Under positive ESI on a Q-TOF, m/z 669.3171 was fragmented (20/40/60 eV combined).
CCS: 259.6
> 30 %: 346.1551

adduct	[2M+Na]+
formula	C16H22FN3O3
